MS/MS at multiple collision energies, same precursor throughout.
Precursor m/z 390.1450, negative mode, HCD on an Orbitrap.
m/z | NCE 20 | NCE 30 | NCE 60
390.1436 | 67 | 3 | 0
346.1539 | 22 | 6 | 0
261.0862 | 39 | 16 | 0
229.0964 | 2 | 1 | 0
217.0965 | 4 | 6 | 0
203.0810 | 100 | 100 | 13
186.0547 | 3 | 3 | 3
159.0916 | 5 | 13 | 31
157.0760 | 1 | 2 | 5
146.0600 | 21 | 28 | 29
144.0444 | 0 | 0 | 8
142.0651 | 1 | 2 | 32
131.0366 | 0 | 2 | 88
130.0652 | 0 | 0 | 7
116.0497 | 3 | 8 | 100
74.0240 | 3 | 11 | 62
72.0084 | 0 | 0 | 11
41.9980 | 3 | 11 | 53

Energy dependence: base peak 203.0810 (C11H11N2O2-) at low CE -> 116.0497 (C8H6N-) at high CE.
adduct	[M-H]-
formula	C22H21N3O4
smiles	COc1ccc2c(ccn2CC(=O)NC(Cc2c[nH]c3ccccc23)C(=O)O)c1
